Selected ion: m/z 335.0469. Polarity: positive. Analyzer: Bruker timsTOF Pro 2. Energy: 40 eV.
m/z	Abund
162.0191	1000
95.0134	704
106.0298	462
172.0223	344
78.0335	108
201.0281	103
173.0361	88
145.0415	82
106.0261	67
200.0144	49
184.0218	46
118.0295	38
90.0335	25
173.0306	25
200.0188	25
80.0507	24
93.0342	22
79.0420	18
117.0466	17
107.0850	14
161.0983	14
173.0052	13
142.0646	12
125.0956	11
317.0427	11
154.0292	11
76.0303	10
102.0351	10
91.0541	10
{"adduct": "[M+H]+", "neutral_mass": "334.0401", "candidate_formulas": "C15H8F2N2O5 (-1.5 ppm), C9H17F2N2O3PS2 (+3.0 ppm), C10H6N8O6 (-4.2 ppm), C10H12Cl2F4N4 (+6.3 ppm), C18H8ClFN4 (-7.6 ppm); 114 CHNOPSFCl formulas within 10 ppm", "formula": "C15H8F2N2O5", "fragments": "201.0281 C10H5N2O3+, 162.0191 C8H4NO3+, 78.0335 C5H4N+", "smiles": "O=C(Nc1ccc2c(c1)OC(F)(F)O2)c1cc(-c2ccco2)on1"}
